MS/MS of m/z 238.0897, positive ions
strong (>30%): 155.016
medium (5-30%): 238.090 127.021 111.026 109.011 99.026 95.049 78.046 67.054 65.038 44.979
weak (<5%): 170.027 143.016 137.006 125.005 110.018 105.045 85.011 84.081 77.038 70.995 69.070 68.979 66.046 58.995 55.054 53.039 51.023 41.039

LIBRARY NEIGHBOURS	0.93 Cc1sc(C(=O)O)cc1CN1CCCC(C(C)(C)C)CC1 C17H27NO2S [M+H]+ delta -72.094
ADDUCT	[M+H]+
FORMULA	C12H15NO2S
SMILES	O=C(O)c1cc2c(s1)CN(C1CCCC1)C2
INSTRUMENT	Orbitrap ID-X, MSn scans merged into one pseudo-MS2
COLLISION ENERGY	NCE 20/30/40/60 merged
